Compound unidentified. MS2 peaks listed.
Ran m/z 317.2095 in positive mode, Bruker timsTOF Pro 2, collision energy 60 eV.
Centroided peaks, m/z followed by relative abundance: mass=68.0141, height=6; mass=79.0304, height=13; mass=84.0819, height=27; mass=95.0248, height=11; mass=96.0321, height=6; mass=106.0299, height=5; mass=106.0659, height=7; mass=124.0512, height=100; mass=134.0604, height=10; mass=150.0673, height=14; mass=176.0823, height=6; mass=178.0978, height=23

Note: [M+H]+ assumed; M = 317.2095 - 1.0073 = 316.2022 Da.
17 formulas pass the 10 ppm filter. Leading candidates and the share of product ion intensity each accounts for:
C13H25FN6O2 -0.2 ppm, 83%
C14H29N4O2P -1.9 ppm, 81%
C16H24N6O +3.4 ppm, 100%
Formula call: C16H24N6O | +3.4 ppm | RDBE 8
Given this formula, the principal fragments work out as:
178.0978 C9H12N3O+, loss of C7H13N3
176.0823 C9H10N3O+, loss of C7H15N3
150.0673 C7H8N3O+, loss of C9H17N3
124.0512 C5H6N3O+, loss of C11H19N3
106.0659 C7H8N+, loss of C9H17N5O
106.0299 C6H4NO+, loss of C10H21N5
95.0248 C4H3N2O+, loss of C12H22N4
84.0819 C5H10N+, loss of C11H15N5O; tetrahydropyridinium (piperidine type)
79.0304 C4H3N2+, loss of C12H22N4O
Match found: C16H24N6O / CCOc1cc(N2CCC(n3cc(N(C)C)cn3)CC2)ncn1
